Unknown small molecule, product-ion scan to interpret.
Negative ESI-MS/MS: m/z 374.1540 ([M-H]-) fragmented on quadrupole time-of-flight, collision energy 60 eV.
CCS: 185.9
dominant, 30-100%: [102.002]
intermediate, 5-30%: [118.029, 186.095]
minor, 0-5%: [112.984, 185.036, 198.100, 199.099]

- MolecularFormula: C19H25N3O3S
- 2D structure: COc1cccc(-c2noc(CSCC(=O)NC3CCCCC3C)n2)c1
- Name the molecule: 2-({[3-(3-methoxyphenyl)-1,2,4-oxadiazol-5-yl]methyl}sulfanyl)-N-(2-methylcyclohexyl)acetamide
